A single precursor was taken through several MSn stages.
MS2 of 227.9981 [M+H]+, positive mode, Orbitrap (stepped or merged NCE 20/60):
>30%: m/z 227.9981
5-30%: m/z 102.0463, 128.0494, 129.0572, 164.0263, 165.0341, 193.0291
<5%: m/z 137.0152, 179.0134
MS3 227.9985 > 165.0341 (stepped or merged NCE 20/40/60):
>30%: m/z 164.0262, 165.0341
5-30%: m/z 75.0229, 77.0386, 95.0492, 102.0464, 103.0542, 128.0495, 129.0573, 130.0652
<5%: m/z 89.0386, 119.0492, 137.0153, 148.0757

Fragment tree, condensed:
C10H8Cl2NO+ -(CClO)-> C9H8ClN+
FORMULA	C10H7Cl2NO
CLASS	Quinolines and derivatives / Haloquinolines
NAME	Chlorquinaldol
SMILES	Cc1ccc2c(Cl)cc(Cl)c(O)c2n1
